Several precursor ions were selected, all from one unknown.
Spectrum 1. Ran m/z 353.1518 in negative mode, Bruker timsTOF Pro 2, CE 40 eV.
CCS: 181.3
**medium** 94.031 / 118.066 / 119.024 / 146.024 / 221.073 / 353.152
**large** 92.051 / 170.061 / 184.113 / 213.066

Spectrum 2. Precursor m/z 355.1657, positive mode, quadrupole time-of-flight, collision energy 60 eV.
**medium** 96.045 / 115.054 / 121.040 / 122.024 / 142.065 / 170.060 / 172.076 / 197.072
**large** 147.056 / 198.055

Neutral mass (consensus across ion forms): 354.1591 from 353.1518 as [M-H]-; 354.1584 from 355.1657 as [M+H]+
FORMULA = C20H22N2O4
FRAGMENTS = from the [M+H]+ precursor, 198.055 C12H8NO2+, 197.072 C12H9N2O+, 170.060 C11H8NO+, 147.056 C8H7N2O+, 121.040 C6H5N2O+
NAME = N-[(1R,3R)-3-hydroxy-7-oxaspiro[3.5]nonan-1-yl]-4-phenoxypyridine-3-carboxamide
SMILES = C1CC2(CCO1)C(O)CC2NC(=O)c1cnccc1Oc1ccccc1
